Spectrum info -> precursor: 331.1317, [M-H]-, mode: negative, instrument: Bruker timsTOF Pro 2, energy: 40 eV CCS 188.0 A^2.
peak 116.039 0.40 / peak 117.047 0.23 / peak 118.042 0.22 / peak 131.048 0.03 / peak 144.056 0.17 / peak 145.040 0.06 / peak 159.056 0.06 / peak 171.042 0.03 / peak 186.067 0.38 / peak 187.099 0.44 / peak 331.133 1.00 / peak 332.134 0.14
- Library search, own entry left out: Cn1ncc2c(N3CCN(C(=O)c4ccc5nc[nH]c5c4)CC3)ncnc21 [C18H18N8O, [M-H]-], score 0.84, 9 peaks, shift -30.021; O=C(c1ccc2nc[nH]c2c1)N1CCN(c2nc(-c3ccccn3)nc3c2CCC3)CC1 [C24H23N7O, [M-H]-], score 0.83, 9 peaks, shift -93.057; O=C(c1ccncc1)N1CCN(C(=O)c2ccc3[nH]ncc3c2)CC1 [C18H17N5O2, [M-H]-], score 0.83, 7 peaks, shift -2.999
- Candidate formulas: C18H16N6O (+1.3 ppm), C10H17F5N6O (+1.7 ppm), C14H24ClF3O3 (+7.1 ppm); 59 CHNOPSFCl formulas within 10 ppm
- What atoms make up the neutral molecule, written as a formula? C18H16N6O
- What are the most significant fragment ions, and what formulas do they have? 187.099 C10H11N4-; 186.067 C10H8N3O-; 116.039 C7H4N2-
- Structure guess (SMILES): c1(N2CCN(C(=O)c3ccc4[nH]cnc4c3)CC2)ccc(C#N)cn1
